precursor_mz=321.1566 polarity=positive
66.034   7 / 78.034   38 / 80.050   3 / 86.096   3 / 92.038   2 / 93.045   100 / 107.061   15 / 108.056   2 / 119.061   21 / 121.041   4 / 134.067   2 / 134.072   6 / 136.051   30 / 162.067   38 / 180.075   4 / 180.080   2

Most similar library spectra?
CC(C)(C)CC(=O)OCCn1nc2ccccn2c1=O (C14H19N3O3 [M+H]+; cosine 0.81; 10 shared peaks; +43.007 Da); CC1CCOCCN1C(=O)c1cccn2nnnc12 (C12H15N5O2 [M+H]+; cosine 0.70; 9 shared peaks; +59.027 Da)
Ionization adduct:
[M+H]+
What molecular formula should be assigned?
C15H20N4O4
Main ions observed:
162.067 C8H8N3O+; 136.051 C6H6N3O+; 78.034 C5H4N+
Does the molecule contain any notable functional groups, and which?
ester, amide, pyridine
Proposed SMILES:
C(=O)(CNC(=O)C(C)CC)OCCn1nc2ccccn2c1=O
MS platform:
Bruker timsTOF Pro 2
Which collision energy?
60 eV
Collision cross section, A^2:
168.8
